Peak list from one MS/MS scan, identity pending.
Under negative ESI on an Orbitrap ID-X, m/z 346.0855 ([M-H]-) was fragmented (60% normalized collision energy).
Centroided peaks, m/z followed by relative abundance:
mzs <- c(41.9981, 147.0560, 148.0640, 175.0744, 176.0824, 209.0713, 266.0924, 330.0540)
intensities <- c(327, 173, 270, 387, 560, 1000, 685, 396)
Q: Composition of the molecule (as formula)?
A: C16H17N3O4S
Q: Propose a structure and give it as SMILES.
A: COc1ccccc1S(=O)(=O)Nc1ccc2c(c1)CN(C)C(=O)N2
Q: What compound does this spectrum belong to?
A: PFI-1
